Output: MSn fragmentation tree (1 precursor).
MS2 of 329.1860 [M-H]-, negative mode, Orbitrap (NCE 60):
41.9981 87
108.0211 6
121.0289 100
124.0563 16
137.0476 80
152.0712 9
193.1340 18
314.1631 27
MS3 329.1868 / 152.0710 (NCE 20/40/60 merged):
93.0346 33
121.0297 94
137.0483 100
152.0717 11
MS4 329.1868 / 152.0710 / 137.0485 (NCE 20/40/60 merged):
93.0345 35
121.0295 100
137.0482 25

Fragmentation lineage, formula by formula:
C19H25N2O3-, minus C11H15NO gives C8H10NO2-, minus CH3 gives C7H7NO2-
Q: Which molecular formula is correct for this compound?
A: C19H26N2O3
Q: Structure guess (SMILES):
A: COc1ccc(CNC(=O)NC23CC4CC(CC(C4)C2)C3)cc1O
